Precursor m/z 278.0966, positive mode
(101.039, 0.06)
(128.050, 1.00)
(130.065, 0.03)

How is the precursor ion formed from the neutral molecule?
[M+H]+
Neutral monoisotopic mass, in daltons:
277.0885
Formula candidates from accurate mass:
C8H10F3N7O (-2.1 ppm), C13H15N3O2S (+3.0 ppm), C10H14ClF2N5 (-4.5 ppm), C7H17F2N3O4S (-5.3 ppm), C10H19N3O2S2 (-9.2 ppm); 31 CHNOPSFCl formulas within 10 ppm
What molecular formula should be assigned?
C13H15N3O2S
Which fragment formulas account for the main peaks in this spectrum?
130.065 C9H8N+, 128.050 C9H6N+
Q: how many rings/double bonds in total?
8
Connectivity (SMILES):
NC1CCN(S(=O)(=O)c2cccc3ncccc23)C1
Instrument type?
Bruker timsTOF Pro 2
Collision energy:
40 eV
